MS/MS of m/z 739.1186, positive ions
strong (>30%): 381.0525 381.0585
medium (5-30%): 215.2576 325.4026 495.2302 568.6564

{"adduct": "[2M+Na]+", "formula": "C17H15ClN4OS", "rdbe": "12", "instrument": "Bruker timsTOF Pro 2", "collision_energy": "60 eV", "ccs": "271.8"}
